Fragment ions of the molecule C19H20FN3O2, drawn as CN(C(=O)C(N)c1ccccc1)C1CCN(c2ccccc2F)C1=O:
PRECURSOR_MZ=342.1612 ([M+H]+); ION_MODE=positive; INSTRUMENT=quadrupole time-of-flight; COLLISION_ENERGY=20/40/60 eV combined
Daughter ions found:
77.0385  6 C6H5+, 79.0543  14 C6H7+, 91.0545  8 C7H7+, 106.0655  65 C7H8N+, 120.0811  6 C8H10N+, 122.0405  9 C7H5FN+, 124.0561  50 C7H7FN+, 148.1120  3 C10H14N+, 150.0711  3 C9H9FN+, 178.0667  3 C10H9FNO+, 181.1142  5 C10H14FN2+, 191.0973  3 C11H12FN2+, 209.1088  100 C11H14FN2O+, 297.1399  39 C18H18FN2O+, 325.1346  17 C19H18FN2O2+, 342.1619  3 C19H21FN3O2+
CCS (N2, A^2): 182.9
